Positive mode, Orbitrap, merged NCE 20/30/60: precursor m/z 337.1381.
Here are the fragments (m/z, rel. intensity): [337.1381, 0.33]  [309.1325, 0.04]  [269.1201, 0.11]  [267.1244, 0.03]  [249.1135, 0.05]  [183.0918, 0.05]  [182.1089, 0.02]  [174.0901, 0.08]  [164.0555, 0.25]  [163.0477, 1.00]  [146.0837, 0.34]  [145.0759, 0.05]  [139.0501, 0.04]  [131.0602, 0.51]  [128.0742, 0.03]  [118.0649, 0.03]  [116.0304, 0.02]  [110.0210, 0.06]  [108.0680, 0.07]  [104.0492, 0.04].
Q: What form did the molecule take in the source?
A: [M+H]+
Q: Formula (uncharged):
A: C15H15F3N6
Q: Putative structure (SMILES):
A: CNc1cccc(-c2cn(Cc3cc(C(F)(F)F)nn3C)nn2)c1
